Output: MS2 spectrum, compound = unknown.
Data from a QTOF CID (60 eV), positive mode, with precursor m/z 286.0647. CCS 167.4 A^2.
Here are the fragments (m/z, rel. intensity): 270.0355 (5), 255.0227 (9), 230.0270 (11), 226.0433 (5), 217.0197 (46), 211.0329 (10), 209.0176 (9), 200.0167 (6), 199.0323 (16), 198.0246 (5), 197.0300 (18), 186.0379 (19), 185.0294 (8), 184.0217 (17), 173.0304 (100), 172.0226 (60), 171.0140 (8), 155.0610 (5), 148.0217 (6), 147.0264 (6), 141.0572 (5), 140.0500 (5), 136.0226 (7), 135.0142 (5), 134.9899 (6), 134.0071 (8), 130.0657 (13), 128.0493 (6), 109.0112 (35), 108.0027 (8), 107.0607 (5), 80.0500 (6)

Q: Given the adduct [M+H]+, what is the neutral mass? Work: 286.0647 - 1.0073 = 285.0574 Da.
Of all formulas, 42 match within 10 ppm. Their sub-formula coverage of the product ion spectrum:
C8H10F3N3O5 +0.6 ppm, 92%
C14H11N3O2S +0.8 ppm, 100%
C11H12FN3O3S -3.2 ppm, 91%
C6H10ClF2N7O2 +7.6 ppm, 86%
C7H16N3O5PS +9.1 ppm, 86%
Top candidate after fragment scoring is C14H11N3O2S at +0.8 ppm with RDBE 11.
Fragment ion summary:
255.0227 C13H7N2O2S+, loss of CH5N
211.0329 C12H7N2S+, loss of C2H5NO2
209.0176 C12H5N2S+, loss of C2H7NO2
172.0226 C10H6NS+, loss of C4H6N2O2
171.0140 C10H5NS+, loss of C4H7N2O2
136.0226 C7H6NS+, loss of C7H6N2O2
134.0071 C7H4NS+, loss of C7H8N2O2
The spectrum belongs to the C14H11N3O2S compound Cn1cc(C=Cc2nc3ccc(C(=O)O)cc3s2)cn1.
